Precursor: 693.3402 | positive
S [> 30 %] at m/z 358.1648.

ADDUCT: [2M+Na]+
NEUTRAL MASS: 335.1746
FORMULA: C19H21N5O
FRAGMENTS: 358.1648 C19H21N5NaO+
INSTRUMENT: Bruker timsTOF Pro 2
COLLISION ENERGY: stepped 20/40/60 eV
CCS: 275.5
